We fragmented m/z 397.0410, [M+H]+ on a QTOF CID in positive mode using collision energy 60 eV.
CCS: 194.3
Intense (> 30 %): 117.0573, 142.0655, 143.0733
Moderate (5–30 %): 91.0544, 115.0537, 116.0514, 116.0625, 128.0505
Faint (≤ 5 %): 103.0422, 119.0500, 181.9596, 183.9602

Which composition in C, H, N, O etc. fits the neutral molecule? C17H13BrN6O
Suggested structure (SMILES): c1cc(-c2nc(Cn3nnc(-c4ccc(Br)cc4)n3)no2)ccc1C
